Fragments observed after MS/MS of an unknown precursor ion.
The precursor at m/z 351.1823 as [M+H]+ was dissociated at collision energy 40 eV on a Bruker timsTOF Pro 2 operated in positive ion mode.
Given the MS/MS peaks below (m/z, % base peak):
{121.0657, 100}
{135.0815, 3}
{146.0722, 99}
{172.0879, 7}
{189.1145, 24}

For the [M+H]+ case the neutral comes to 351.1823 - 1.0073 = 350.1750 Da.
formula_candidates=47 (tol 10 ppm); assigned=C20H22N4O2; error=+2.1 ppm; rdbe=12
Fragment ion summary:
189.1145 C10H13N4+, loss of C10H10O2
172.0879 C10H10N3+, loss of C10H13NO2
146.0722 C8H8N3+, loss of C12H15NO2
121.0657 C8H9O+, loss of C12H14N4O; methoxybenzyl
Correct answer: COc1ccc(CCC(=O)N2CCN(c3cc(C#N)ccn3)CC2)cc1 with formula C20H22N4O2
